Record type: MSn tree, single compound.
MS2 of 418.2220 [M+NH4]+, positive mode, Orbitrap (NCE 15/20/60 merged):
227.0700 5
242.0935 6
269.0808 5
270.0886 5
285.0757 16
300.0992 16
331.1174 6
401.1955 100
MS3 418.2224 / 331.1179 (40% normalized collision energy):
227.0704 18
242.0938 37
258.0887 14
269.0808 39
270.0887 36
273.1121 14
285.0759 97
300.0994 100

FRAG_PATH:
C23H32NO6+, minus C5H13N gives C18H19O6+
Formula	C23H28O6
Class	Hydrolyzable tannins
Smiles	COc1cc2c(c(OC)c1OC)-c1c(cc3c(c1OC)OCO3)CC(C)C(C)C2
Name	Schisandrin B
